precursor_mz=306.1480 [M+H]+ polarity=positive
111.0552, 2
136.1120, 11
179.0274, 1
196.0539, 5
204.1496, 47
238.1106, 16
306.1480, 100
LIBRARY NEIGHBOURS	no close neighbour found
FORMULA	C15H20ClN5
GROUPS	tertiary amine; piperidine; pyrrolidine; pyrazole; aryl chloride
SMILES	Clc1cnn(C2CC3CCC(C2)N3CCn2cccn2)c1
INSTRUMENT	Orbitrap ID-X
COLLISION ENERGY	NCE 20%
